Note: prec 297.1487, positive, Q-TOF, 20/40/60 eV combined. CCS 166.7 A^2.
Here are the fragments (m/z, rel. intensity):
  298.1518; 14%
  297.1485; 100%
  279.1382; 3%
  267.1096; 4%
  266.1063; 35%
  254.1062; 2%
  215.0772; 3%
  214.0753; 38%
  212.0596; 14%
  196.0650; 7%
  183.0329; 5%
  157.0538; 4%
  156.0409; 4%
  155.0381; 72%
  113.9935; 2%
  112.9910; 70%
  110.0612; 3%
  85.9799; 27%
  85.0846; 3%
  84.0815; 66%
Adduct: [M+H]+
Candidate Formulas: C14H21ClN4O (+3.5 ppm), C13H21N4O2P (+4.1 ppm), C14H29ClS2 (+5.1 ppm); 29 CHNOPSFCl formulas within 10 ppm
Formula: C14H21ClN4O
Fragments: 266.1063 C13H17ClN3O+, 214.0753 C9H13ClN3O+, 212.0596 C9H11ClN3O+, 196.0650 C9H11ClN3+, 183.0329 C8H8ClN2O+, 155.0381 C7H8ClN2+, 112.9910 C4H2ClN2+, 84.0815 C5H10N+
Smiles: CNC1CCN(C(=O)c2nc(C(C)C)ncc2Cl)CC1
